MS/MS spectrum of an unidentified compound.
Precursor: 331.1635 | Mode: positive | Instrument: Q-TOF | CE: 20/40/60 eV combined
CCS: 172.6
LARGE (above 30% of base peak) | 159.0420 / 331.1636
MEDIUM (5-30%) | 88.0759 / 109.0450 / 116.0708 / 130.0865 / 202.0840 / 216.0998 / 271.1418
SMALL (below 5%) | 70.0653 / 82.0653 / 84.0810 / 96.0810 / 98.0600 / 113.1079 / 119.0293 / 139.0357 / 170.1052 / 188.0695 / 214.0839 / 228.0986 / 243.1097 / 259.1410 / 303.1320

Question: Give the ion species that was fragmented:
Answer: [M+H]+
Question: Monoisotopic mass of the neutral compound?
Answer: 330.1555
Question: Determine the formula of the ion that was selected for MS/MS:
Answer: C16H22F3N2O2+
Question: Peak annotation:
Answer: 271.1418 C14H18F3N2+, 216.0998 C11H13F3N+, 159.0420 C8H6F3+, 130.0865 C6H12NO2+, 109.0450 C7H6F+
Question: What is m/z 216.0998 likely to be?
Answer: C11H13F3N+
Question: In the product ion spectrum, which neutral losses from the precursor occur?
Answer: C2H4O2 (acetic acid) to 271.1418
Question: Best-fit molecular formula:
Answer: C16H21F3N2O2
Question: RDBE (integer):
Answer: 6
Question: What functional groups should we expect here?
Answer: carboxylic acid; tertiary amine; benzene ring; trifluoromethyl
Question: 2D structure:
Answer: O=C(O)CCN1CCCN(Cc2ccc(C(F)(F)F)cc2)CC1
